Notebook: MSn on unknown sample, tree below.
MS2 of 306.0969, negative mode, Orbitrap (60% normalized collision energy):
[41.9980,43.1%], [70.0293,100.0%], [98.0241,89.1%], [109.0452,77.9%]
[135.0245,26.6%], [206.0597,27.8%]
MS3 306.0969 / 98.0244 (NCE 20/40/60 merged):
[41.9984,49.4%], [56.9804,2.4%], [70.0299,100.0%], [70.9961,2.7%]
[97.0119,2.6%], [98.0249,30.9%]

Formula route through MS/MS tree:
C16H17FNO2S-, minus C12H13FS gives C4H4NO2-
1. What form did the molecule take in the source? [M-H]-
2. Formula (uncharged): C16H18FNO2S
3. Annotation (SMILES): c1cc(CC(=O)NCC(C)(O)Cc2ccsc2)ccc1F
